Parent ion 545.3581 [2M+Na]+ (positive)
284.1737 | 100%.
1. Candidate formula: C15H23N3O
2. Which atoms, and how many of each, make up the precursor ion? C30H46N6NaO2+
3. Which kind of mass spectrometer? Bruker timsTOF Pro 2
4. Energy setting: 60 eV
5. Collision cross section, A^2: 246.5
